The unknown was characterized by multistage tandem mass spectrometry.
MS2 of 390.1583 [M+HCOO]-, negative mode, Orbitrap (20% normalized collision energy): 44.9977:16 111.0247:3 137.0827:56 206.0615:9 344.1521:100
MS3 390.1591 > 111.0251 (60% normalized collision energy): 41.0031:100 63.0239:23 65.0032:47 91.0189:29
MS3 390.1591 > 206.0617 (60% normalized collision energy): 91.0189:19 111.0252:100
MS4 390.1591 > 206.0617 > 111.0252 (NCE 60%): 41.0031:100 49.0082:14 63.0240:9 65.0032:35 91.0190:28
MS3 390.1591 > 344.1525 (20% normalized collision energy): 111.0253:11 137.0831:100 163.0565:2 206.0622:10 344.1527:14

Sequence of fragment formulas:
C18H21FN5O4- -(C12H17N5O3)-> C6H4FO-
C18H21FN5O4- -(CH2O2)-> C17H19FN5O2-
Question: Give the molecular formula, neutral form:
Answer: C17H20FN5O2
Question: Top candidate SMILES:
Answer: C1Cn2nc(C)nc2CN1C(=O)NC1CCCOc2cc(F)ccc21
